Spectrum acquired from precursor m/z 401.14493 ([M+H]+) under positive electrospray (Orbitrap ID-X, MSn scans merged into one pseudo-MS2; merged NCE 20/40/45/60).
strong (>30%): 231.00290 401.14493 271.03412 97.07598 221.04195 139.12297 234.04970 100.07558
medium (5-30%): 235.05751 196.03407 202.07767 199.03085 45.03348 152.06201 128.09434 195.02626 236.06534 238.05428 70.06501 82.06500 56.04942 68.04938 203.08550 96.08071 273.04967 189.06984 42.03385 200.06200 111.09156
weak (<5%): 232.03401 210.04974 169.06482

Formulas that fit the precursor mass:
C22H25ClN2OS (+0.1 ppm), C11H21F5N4O6 (-1.2 ppm), C15H16F4N8O (-1.7 ppm), C12H20N10O4S (-3.3 ppm); 77 CHNOPSFCl formulas within 5 ppm
Based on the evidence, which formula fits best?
C22H25ClN2OS
Report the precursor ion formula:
C22H26ClN2OS+
Fragment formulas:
271.03412 C16H12ClS+, 231.00290 C13H8ClS+, 221.04195 C15H9S+, 139.12297 C8H15N2+, 97.07598 C5H9N2+
To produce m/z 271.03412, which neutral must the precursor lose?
C6H14N2O
Give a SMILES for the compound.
C1(=CCCN2CCN(CCO)CC2)c2ccccc2Sc2ccc(Cl)cc21
Title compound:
Zuclopenthixol
